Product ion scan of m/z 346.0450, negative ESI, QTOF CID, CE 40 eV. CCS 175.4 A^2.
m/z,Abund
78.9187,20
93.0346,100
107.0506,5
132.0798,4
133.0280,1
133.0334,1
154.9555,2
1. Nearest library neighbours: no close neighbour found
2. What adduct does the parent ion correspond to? [M-H]-
3. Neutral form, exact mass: 347.0521
4. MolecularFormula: C17H18BrNO2
5. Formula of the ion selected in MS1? C17H17BrNO2-
6. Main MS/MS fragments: 107.0506 C7H7O-; 93.0346 C6H5O-; 78.9187 Br-
7. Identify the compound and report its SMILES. c1cccc(OCC(=O)NC(CC)c2ccc(Br)cc2)c1
